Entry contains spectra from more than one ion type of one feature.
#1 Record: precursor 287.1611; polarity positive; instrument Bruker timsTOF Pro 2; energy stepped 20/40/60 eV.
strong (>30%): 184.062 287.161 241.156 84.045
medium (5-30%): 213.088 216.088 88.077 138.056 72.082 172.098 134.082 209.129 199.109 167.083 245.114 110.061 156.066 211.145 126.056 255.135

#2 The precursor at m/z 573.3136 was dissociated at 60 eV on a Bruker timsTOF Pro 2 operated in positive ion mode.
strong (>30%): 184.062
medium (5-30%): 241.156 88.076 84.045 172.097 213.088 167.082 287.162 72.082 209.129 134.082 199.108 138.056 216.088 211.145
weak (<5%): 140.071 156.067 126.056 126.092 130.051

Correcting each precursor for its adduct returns 286.1538 from 287.1611 as [M+H]+, 286.1532 from 573.3136 as [2M+H]+.
Proposed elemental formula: C13H22N2O5
Can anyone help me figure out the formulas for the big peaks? from the [M+H]+ precursor, 241.156 C12H21N2O3+; 216.088 C9H14NO5+; 213.088 C9H13N2O4+; 184.062 C8H10NO4+; 84.045 C4H6NO+
2D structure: COCCC(NC(=O)C1CC(=O)N(C(C)C)C1)C(=O)O
Name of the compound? 4-methoxy-2-{[5-oxo-1-(propan-2-yl)pyrrolidin-3-yl]formamido}butanoic acid
